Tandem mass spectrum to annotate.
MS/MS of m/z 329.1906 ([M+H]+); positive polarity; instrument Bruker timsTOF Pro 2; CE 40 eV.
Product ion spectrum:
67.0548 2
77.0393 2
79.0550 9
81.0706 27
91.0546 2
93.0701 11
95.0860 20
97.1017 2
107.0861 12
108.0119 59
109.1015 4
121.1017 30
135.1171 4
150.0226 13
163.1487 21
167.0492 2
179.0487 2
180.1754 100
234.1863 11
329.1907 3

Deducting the [M+H]+ adduct from the precursor gives 329.1906 - 1.0073 = 328.1833 Da.
Accurate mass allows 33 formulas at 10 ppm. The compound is C16H28N2O3S (+3.8 ppm, 4 rings plus double bonds).
How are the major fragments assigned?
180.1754 C12H22N+, loss of C4H7NO3S
163.1487 C12H19+, loss of C4H10N2O3S
150.0226 C4H8NO3S+, loss of C12H21N
121.1017 C9H13+, loss of C7H16N2O3S
108.0119 C2H6NO2S+, loss of C14H23NO
107.0861 C8H11+, loss of C8H18N2O3S
95.0860 C7H11+, loss of C9H18N2O3S
93.0701 C7H9+, loss of C9H20N2O3S
81.0706 C6H9+, loss of C10H20N2O3S
Matched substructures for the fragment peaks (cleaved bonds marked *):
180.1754 *N1CCCC1CC1CC2CCC1C2
163.1487 *CCCC(*)CC1CC2CCC1C2
150.0226 *C(=O)CCNS(C)(=O)=O
121.1017 *C(*)CC1CC2CCC1C2
In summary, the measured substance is CS(=O)(=O)NCCC(=O)N1CCCC1CC1CC2CCC1C2, of composition C16H28N2O3S.
